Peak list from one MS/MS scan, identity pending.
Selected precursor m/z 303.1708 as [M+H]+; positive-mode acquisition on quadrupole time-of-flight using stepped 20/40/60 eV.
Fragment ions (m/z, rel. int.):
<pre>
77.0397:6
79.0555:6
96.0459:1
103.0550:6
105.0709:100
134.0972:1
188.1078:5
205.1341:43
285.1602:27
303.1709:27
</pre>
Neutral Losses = H2O (water) to 285.1602
Formula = C17H22N2O3
Name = N-{1-[(4-methylphenyl)methyl]-2-oxopyrrolidin-3-yl}oxolane-3-carboxamide
Smiles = Cc1ccc(CN2CCC(NC(=O)C3CCOC3)C2=O)cc1
